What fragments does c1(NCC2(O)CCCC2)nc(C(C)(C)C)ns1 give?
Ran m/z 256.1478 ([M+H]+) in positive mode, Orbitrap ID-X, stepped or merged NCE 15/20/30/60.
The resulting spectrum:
- Abundant [over 30%]: 81.069 238.137 256.148
- Less abundant [5 to 30%]: 57.070 59.990 75.001 79.054 116.053 158.074
- Low abundance [up to 5%]: 53.038 55.054 67.054 87.001 89.042 96.080 170.075
